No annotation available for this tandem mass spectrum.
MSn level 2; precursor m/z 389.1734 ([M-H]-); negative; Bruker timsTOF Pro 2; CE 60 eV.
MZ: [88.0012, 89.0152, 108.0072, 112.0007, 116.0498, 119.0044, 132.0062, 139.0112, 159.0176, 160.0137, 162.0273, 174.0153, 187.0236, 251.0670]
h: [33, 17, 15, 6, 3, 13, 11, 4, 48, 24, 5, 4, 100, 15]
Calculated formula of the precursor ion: C19H20F3N6-. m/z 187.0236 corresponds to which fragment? C6H2F3N4-. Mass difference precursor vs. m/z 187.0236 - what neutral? C13H18N2. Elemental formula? C19H21F3N6. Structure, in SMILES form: FC(F)(F)c1nnc2ccc(NCc3ccc(CN4CCCCC4)cc3)nn12. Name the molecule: N-({4-[(piperidin-1-yl)methyl]phenyl}methyl)-3-(trifluoromethyl)-[1,2,4]triazolo[4,3-b]pyridazin-6-amine.
